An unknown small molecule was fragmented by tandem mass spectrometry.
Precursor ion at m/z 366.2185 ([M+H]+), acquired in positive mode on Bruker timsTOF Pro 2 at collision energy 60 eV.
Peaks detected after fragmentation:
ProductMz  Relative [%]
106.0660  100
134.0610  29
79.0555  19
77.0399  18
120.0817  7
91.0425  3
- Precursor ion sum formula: C22H28N3O2+
- What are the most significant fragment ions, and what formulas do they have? 134.0610 C8H8NO+, 120.0817 C8H10N+, 106.0660 C7H8N+, 79.0555 C6H7+, 77.0399 C6H5+
- Which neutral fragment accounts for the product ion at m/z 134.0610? C14H20N2O
- Motif-indicating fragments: 77.0399 = phenyl
- Identify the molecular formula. C22H27N3O2
- Unsaturation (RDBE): 11
- Groups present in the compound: amide; benzene ring; pyridine; piperidine
- Please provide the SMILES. Cc1ccc(N(CC(=O)N2CCCCC2)C(=O)c2ccc(C)nc2C)cc1
